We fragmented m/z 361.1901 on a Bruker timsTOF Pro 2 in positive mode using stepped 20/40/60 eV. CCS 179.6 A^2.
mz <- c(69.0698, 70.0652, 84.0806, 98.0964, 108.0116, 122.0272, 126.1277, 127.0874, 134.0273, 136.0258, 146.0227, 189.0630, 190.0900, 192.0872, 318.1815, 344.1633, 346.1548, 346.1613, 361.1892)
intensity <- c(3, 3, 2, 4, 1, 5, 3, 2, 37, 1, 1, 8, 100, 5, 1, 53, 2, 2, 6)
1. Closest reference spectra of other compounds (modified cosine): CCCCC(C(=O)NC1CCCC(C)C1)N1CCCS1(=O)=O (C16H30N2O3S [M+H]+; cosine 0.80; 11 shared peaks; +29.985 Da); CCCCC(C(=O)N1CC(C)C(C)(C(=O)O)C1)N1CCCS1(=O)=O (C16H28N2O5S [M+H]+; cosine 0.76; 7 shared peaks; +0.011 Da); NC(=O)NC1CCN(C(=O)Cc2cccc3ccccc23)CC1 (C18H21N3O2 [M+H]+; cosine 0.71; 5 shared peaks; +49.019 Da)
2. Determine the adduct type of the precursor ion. [M+H]+
3. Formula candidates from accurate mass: C15H28N4O4S (-0.8 ppm), C14H31F2N2O2PS (+4.5 ppm), C15H29ClN6S (-9.6 ppm); 55 CHNOPSFCl formulas within 10 ppm
4. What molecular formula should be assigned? C15H28N4O4S
5. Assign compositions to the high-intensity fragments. 344.1633 C15H26N3O4S+; 190.0900 C8H16NO2S+; 134.0273 C4H8NO2S+
6. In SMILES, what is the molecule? CCCCC(C(=O)N1CCC(NC(N)=O)CC1)N1CCCS1(=O)=O
